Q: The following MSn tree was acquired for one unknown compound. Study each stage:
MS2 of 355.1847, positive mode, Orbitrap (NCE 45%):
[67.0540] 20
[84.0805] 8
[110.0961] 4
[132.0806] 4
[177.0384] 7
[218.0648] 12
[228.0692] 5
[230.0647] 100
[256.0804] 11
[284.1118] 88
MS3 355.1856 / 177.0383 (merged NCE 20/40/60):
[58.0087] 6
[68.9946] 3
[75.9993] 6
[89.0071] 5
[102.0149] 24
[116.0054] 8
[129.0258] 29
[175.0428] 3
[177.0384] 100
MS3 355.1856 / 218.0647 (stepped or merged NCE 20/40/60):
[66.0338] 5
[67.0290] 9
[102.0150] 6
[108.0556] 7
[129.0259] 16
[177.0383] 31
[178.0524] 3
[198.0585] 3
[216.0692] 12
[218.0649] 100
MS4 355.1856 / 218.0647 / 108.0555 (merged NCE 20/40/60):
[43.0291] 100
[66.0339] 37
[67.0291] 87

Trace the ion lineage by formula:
C16H22F3N6+, minus C9H15N gives C7H7F3N5+
ADDUCT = [M+H]+
FORMULA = C16H21F3N6
SMILES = Cc1cc(N2CCCC(N3CCCC3)C2)n2nc(C(F)(F)F)nc2n1
